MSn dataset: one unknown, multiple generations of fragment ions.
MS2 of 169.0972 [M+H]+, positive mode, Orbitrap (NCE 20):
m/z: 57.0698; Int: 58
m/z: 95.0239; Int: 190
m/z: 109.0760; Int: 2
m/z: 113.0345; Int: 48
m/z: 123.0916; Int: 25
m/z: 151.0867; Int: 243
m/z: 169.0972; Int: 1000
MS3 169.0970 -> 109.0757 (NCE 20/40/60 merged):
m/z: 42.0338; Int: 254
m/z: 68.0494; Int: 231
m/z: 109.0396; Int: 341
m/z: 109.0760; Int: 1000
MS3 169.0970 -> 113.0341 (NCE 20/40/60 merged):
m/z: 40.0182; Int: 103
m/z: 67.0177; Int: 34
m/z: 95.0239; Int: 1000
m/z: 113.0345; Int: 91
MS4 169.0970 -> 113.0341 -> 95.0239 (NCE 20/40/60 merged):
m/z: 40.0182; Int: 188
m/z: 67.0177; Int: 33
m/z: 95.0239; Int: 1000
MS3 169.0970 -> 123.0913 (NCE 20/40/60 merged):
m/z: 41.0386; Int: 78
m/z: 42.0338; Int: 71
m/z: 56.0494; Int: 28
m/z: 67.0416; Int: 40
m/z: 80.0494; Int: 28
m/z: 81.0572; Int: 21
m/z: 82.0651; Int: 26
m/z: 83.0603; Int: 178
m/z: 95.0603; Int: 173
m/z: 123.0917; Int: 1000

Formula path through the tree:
C8H13N2O2+ -(C2H4O2)-> C6H9N2+
C8H13N2O2+ -(C4H8)-> C4H5N2O2+ -(H2O)-> C4H3N2O+
C8H13N2O2+ -(CH2O2)-> C7H11N2+
{"formula": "C8H12N2O2", "smiles": "CC(C)Cn1ccc(C(=O)O)n1", "name": "1-ISOBUTYL-1H-PYRAZOLE-3-CARBOXYLIC ACID"}
